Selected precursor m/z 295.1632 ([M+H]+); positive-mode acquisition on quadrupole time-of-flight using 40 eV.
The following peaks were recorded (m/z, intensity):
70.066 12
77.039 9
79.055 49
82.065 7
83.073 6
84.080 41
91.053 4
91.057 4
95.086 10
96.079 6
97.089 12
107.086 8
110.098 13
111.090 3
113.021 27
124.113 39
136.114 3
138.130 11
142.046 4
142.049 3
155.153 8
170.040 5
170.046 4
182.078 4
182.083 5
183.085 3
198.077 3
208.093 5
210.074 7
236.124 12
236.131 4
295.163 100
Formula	C13H21F3N2O2
Smiles	CN1CCCC1C1CCCN1C(=O)COCC(F)(F)F
